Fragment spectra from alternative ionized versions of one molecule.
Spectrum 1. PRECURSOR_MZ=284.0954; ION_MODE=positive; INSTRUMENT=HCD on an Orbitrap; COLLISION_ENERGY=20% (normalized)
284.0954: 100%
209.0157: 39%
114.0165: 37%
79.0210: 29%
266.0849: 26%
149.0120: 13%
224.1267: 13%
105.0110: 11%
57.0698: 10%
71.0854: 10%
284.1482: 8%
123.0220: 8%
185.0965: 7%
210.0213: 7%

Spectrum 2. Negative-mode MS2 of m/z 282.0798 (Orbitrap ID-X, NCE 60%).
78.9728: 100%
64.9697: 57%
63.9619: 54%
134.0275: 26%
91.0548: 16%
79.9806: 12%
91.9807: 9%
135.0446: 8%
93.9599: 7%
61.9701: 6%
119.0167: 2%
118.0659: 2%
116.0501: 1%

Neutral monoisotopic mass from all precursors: 283.0881 from 284.0954 as [M+H]+, 283.0871 from 282.0798 as [M-H]-.
Q: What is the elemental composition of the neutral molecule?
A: C13H17NO4S
Q: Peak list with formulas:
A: from the [M-H]- precursor, 134.0275 C4H8NO2S-, 91.0548 C7H7-, 78.9728 HNO2S-, 64.9697 HO2S-, 63.9619 O2S-
Q: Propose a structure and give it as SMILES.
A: c1cc(CCNS(=O)(=O)CC2CC2)cc(C(=O)O)c1
